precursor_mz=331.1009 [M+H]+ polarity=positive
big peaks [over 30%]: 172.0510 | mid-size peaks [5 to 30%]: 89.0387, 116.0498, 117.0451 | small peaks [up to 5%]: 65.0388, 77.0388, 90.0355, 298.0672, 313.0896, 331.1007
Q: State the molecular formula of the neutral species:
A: C16H12F2N4O2
Q: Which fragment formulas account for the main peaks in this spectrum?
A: 172.0510 C9H6N3O+; 77.0388 C6H5+
Q: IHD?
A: 12
Q: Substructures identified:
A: amide; methoxy; benzene ring; aryl fluoride
Q: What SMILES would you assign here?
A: COc1c(F)cc(NC(=O)c2cnn(-c3ccccc3)n2)cc1F
Q: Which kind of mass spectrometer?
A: Bruker timsTOF Pro 2
Q: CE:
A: stepped 20/40/60 eV
Q: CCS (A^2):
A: 177.5
